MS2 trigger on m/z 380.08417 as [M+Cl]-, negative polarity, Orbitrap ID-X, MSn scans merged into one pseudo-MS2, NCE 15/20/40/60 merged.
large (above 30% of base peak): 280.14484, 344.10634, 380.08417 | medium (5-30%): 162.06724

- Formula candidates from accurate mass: C17H19N3O3S (+0.2 ppm), C25H15NO (-1.7 ppm), C10H19N9OS2 (-1.8 ppm), C12H20ClN7OS (+2.6 ppm), C11H25Cl2N5OS (-2.7 ppm); 36 CHNOPSFCl formulas within 5 ppm
- Elemental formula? C17H19N3O3S
- Structure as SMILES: S1(=O)(=O)N(C)c2ccc(NC(=O)C(C)c3ccccc3)cc2N1C
